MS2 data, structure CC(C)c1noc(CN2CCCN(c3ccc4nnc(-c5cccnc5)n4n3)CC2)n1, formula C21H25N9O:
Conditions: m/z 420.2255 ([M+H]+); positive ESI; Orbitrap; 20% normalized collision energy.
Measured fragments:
265.1195 [5]
270.0914 [6]
308.1620 [29]
420.2253 [100]
